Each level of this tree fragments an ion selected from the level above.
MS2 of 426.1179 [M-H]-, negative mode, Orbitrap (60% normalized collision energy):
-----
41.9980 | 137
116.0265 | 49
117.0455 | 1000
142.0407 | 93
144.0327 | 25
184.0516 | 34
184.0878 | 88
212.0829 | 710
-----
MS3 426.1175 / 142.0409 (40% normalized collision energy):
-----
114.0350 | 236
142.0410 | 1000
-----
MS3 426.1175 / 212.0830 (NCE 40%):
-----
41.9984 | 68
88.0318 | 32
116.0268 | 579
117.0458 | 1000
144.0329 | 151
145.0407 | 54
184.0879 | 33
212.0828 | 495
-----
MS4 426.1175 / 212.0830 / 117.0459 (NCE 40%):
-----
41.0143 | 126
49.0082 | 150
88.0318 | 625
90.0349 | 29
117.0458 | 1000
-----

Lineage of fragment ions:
C21H15F3N5O2-, minus C13H11F3N2O2 gives C8H4N3-
C21H15F3N5O2-, minus C9H5F3N2O gives C12H10N3O-, minus C5H5NO gives C7H5N2-
Question: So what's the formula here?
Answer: C21H16F3N5O2
Question: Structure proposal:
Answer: O=C(c1n[nH]c2ccccc12)N1CCCC1c1nc(-c2cccc(C(F)(F)F)c2)no1
Question: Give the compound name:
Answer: 3-(2-{3-[3-(TRIFLUOROMETHYL)PHENYL]-1,2,4-OXADIAZOL-5-YL}PYRROLIDINE-1-CARBONYL)-1H-INDAZOLE
